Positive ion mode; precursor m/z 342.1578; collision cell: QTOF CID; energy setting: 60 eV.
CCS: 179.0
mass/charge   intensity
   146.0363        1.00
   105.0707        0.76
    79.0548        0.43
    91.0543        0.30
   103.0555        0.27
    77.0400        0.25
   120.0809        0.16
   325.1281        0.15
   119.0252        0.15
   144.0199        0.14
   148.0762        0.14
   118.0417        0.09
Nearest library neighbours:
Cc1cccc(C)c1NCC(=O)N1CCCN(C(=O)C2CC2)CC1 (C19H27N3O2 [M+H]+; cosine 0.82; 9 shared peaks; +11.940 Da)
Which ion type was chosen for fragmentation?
[M+H]+
Which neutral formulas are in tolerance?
C14H28FNO3S2 (+3.1 ppm), C17H19N5O3 (+5.1 ppm), C11H20N9O2P (+8.1 ppm); 43 CHNOPSFCl formulas within 10 ppm
Q: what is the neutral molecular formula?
C17H19N5O3
Formula, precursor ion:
C17H20N5O3+
What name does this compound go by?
7-{2-methoxy-4-azatricyclo[4.2.1.0,3,7]nonane-4-carbonyl}pyrazolo[1,5-a]pyrimidine-3-carboxamide
Molecular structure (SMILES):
COC1C2CC3CN(C(=O)c4ccnc5c(C(N)=O)cnn45)C1C3C2
